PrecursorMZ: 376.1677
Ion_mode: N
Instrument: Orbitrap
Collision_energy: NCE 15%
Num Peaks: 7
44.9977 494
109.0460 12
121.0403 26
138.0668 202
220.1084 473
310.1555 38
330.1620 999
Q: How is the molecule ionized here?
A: [M+HCOO]-
Q: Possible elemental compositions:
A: C18H22FN3O2 (-0.3 ppm), C15H26ClF4N (+1.5 ppm), C13H23ClFN7 (+2.3 ppm), C13H22F5N3O (+3.6 ppm); 16 CHNOPSFCl formulas within 5 ppm
Q: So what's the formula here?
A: C18H22FN3O2
Q: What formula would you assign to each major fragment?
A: 330.1620 C18H21FN3O2-; 310.1555 C18H20N3O2-; 220.1084 C11H14N3O2-; 138.0668 C6H8N3O-
Q: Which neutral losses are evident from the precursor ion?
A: CH2O2 (formic acid from the adduct) to 330.1620
Q: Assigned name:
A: 1-{4-[(2-fluorophenyl)methyl]-4-hydroxypiperidin-1-yl}-3-(1H-imidazol-4-yl)propan-1-one
Q: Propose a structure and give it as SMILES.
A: O=C(CCc1cnc[nH]1)N1CCC(O)(Cc2ccccc2F)CC1
